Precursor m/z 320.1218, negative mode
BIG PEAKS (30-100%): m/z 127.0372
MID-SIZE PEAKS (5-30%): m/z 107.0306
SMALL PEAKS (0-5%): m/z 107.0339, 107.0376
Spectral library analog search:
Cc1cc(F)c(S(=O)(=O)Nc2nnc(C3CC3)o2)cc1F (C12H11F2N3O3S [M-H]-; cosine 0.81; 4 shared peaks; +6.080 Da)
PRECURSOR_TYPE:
[M-H]-
Which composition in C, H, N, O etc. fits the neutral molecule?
C16H17F2N3O2
Top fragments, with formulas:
127.0372 C7H5F2-, 107.0376 C6H5NO-, 107.0306 C7H4F-
Top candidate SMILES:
Cn1ccnc1C1OCCC1NC(=O)Cc1ccc(F)c(F)c1
Which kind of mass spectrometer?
Bruker timsTOF Pro 2
CE:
40 eV
CCS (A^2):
174.3
